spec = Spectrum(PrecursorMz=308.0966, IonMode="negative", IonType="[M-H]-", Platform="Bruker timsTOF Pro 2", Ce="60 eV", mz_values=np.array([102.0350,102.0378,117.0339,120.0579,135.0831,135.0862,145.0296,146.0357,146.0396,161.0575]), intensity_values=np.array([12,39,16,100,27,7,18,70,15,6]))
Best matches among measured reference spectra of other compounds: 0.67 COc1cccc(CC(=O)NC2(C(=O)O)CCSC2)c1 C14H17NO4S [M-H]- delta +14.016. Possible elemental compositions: C15H19NO4S (+1.3 ppm), C10H17ClF5N3 (+2.5 ppm), C11H21ClN3O3P (+9.6 ppm), C11H15N7O2S (+10.0 ppm); 43 CHNOPSFCl formulas within 10 ppm. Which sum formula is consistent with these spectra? C15H19NO4S. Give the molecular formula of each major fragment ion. 146.0357 C9H6O2-; 120.0579 C8H8O-; 102.0378 C4H8NS-. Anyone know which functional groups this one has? carboxylic acid; amide; methoxy; thioether; benzene ring. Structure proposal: COc1cc(CC(=O)NC2(C(=O)O)CCSC2)ccc1C. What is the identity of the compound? 3-[2-(3-methoxy-4-methylphenyl)acetamido]thiolane-3-carboxylic acid.
